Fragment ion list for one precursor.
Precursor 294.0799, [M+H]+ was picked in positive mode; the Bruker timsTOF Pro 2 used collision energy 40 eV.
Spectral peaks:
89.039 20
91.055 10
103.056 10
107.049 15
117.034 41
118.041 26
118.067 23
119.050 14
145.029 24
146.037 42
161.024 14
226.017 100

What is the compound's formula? C14H15NO4S
Structure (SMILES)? O=c1ccc2cc(S(=O)(=O)NC3CCCC3)ccc2o1
